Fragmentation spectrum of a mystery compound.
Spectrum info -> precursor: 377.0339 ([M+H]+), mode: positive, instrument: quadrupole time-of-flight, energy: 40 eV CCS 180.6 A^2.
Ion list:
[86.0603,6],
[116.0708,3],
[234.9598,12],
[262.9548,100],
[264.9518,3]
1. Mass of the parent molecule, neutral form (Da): 376.0260
2. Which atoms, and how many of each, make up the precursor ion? C15H13ClF3N2O2S+
3. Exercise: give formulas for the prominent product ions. 262.9548 C10H3ClF3OS+, 234.9598 C9H3ClF3S+, 86.0603 C4H8NO+
4. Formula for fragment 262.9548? C10H3ClF3OS+
5. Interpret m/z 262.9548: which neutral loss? C5H10N2O
6. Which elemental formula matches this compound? C15H12ClF3N2O2S
7. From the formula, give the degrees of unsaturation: 9
8. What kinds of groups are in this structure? amide, benzene ring, thiophene, trifluoromethyl, aryl chloride
9. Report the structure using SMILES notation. N1(C(=O)c2sc3cc(C(F)(F)F)ccc3c2Cl)CC(C(=O)NC)C1
10. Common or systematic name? 1-[3-chloro-6-(trifluoromethyl)-1-benzothiophene-2-carbonyl]-N-methylazetidine-3-carboxamide
